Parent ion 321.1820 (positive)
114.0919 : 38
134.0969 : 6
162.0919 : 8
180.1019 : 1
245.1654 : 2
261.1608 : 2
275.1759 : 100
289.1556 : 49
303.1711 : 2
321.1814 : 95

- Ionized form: [M+H]+
- What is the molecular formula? C17H24N2O4
- Molecular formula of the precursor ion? C17H25N2O4+
- Can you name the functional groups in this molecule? carboxylic acid; amide; methoxy; pyridine; pyrrolidine
- Output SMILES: COCC1(C(=O)O)CCCN1C(=O)c1ccc(C(C)(C)C)cn1
- Instrument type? Bruker timsTOF Pro 2
- Which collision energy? 20 eV
- CCS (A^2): 173.3
